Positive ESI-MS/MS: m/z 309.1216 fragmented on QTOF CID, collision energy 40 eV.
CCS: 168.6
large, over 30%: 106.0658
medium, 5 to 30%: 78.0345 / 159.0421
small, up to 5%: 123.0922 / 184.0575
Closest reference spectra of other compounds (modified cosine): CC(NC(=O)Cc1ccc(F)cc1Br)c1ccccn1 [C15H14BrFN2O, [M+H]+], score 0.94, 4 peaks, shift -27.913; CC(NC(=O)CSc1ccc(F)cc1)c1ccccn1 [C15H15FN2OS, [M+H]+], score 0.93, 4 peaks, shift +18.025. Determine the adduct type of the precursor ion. [M+H]+. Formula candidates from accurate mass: C16H15F3N2O (+2.2 ppm), C10H20N4O5S (-3.6 ppm), C8H19F3N4O3S (+4.3 ppm), C11H21F4O3P (-6.9 ppm); 43 CHNOPSFCl formulas within 10 ppm. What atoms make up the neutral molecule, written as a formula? C16H15F3N2O. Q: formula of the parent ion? C16H16F3N2O+. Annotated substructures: amide; benzene ring; pyridine; trifluoromethyl. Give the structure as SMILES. CC(NC(=O)Cc1cccc(C(F)(F)F)c1)c1ccccn1. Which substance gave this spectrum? N-[1-(pyridin-2-yl)ethyl]-2-[3-(trifluoromethyl)phenyl]acetamide.
